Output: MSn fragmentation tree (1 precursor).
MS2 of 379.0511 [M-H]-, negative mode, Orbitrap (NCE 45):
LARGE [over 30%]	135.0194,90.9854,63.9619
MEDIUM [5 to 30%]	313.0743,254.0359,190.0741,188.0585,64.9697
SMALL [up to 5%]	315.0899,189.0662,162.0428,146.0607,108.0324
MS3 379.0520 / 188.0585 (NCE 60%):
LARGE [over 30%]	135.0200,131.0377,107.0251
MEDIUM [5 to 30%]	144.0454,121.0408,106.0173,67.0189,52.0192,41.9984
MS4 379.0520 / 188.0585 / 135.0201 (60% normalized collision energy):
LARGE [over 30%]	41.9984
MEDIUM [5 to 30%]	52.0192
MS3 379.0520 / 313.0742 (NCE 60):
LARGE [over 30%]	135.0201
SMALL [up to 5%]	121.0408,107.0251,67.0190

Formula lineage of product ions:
C17H16ClN2O4S-, minus C7H8ClO2S gives C10H8N2O2-, minus C4H5 gives C6H3N2O2-
C17H16ClN2O4S-, minus H2O2S gives C17H14ClN2O2-
- Elemental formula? C17H17ClN2O4S
- Assigned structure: O=C(Nc1ccc(=O)n(Cc2ccccc2Cl)c1)C1CCS(=O)(=O)C1
